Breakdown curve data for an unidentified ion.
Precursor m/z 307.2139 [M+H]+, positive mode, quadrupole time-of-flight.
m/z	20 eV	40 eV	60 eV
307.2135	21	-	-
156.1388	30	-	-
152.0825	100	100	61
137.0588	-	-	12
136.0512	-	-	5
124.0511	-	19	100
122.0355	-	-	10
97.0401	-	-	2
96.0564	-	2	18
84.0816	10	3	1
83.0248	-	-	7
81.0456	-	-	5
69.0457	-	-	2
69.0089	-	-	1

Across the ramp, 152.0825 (C7H10N3O+) is the base peak at the low end and 124.0511 (C5H6N3O+) at the high end.
{"fragments": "156.1388 C9H18NO+; 152.0825 C7H10N3O+; 137.0588 C8H9O2+; 124.0511 C5H6N3O+; 122.0355 C5H4N3O+; 96.0564 C4H6N3+; 84.0816 C5H10N+", "formula": "C16H26N4O2", "smiles": "CCc1cc(NC(=O)N2CCC(OCC3CC3)CC2)n(C)n1"}
